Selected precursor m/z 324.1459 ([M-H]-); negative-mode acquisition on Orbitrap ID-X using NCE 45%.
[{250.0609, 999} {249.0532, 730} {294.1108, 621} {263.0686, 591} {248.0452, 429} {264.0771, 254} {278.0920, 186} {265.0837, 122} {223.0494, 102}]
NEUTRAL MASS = 325.1539
FORMULA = C17H19N5O2
CLASS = Isoquinolines and derivatives / Isoquinoline quinones
NAME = Pixantrone
SMILES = NCCNc1ccc(NCCN)c2c1C(=O)c1ccncc1C2=O
